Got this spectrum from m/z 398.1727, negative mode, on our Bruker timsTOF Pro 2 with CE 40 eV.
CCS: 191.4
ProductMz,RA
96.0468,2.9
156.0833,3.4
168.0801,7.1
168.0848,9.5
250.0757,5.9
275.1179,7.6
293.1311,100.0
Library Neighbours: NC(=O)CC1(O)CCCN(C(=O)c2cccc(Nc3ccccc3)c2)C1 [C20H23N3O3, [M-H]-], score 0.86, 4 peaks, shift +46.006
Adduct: [M+HCOO]-
Formula: C20H23N3O3
Precursor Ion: C21H24N3O5-
Fragments: 293.1311 C18H17N2O2-; 275.1179 C18H15N2O-; 168.0801 C12H10N-; 156.0833 C11H10N-
Smiles: Cc1cccc(-c2cncc(C(=O)N3CCCC(O)(CC(N)=O)C3)c2)c1
